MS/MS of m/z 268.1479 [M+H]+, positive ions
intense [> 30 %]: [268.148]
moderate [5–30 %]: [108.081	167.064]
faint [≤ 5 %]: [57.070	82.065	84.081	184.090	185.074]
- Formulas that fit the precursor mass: C13H21N3OS (+0.3 ppm), C11H23FNO3P (+2.5 ppm), C10H19F2N3O3 (+4.4 ppm), C8H16F3N7 (-4.9 ppm); 6 CHNOPSFCl formulas within 5 ppm
- Which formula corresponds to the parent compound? C13H21N3OS
- What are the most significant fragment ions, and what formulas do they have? 167.064 C8H11N2S+; 57.070 C4H9+
- Diagnostic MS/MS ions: 57.070 = butyl cation
- Which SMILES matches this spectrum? CC(C)(C)C(=O)Nc1ncc(C2CCNCC2)s1
- Instrument: Orbitrap ID-X
- CE: NCE 20
